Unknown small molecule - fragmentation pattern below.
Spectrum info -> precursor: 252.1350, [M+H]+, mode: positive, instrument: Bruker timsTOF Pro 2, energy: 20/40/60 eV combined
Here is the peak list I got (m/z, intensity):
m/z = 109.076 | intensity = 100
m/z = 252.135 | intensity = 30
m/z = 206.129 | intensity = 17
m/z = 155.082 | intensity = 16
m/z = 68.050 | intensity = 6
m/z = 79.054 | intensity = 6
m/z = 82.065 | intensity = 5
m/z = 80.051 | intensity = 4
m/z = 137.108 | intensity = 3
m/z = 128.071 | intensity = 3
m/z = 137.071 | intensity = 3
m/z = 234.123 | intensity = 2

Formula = C12H17N3O3
Name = 2-[N-cyclopropyl-2-(3,5-dimethyl-1H-pyrazol-1-yl)acetamido]acetic acid
Smiles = Cc1cc(C)n(CC(=O)N(CC(=O)O)C2CC2)n1
